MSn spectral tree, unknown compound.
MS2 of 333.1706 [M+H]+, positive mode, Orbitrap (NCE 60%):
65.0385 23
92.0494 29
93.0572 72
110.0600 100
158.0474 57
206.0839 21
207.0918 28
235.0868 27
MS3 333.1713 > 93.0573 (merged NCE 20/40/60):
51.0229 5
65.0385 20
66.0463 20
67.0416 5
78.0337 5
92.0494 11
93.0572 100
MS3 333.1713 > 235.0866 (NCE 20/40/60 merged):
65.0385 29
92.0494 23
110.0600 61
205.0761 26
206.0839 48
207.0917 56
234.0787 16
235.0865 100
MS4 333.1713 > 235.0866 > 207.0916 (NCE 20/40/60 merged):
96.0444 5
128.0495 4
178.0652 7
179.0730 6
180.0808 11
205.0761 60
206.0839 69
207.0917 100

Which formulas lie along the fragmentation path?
C20H21N4O+ -(C14H14N3O)-> C6H7N+
C20H21N4O+ -(C5H10N2)-> C15H11N2O+ -(CO)-> C14H11N2+
{"formula": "C20H20N4O", "smiles": "CCCCc1nnc(-c2cc3ccccc3n2Cc2ccccn2)o1"}
